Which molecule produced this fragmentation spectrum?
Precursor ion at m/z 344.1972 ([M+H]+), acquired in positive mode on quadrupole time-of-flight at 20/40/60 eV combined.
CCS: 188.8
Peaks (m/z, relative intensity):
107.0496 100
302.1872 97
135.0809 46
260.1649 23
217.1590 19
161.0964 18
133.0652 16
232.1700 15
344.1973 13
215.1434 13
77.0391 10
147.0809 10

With [M+H]+ as the ion type, we get M = 344.1972 - 1.0073 = 343.1899.
Accurate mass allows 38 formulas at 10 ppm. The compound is C19H25N3O3 (+1.0 ppm, 9 rings plus double bonds).
Sub-formulas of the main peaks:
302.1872 C17H24N3O2+, loss of C2H2O
260.1649 C16H22NO2+, loss of C3H4N2O
217.1590 C15H21O+, loss of C4H5N3O2
161.0964 C11H13O+, loss of C8H13N3O2
135.0809 C9H11O+, loss of C10H15N3O2
133.0652 C9H9O+, loss of C10H17N3O2
107.0496 C7H7O+, loss of C12H19N3O2; hydroxybenzyl
Possible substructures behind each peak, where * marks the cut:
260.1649 *C(=O)N1CCC(CCc2ccc(OCC)cc2)CC1
217.1590 *CCC(CC*)CCc1ccc(OCC)cc1
161.0964 *C(*)CCc1ccc(OCC)cc1
135.0809 *Cc1ccc(OCC)cc1
Confirmed: c1cc(CCC2CCN(C(=O)c3noc(C)n3)CC2)ccc1OCC (C19H25N3O3).
